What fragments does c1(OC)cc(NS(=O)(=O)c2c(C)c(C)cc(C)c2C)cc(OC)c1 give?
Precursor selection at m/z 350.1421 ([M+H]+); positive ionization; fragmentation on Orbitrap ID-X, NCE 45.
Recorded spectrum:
DOMINANT [over 30%] | 125.0594 [C7H9O2+], 133.1010 [C10H13+], 153.0782 [C8H11NO2+]
INTERMEDIATE [5 to 30%] | 124.0754 [C7H10NO+], 126.0672, 151.1116, 152.0704 [C8H10NO2+], 195.0653
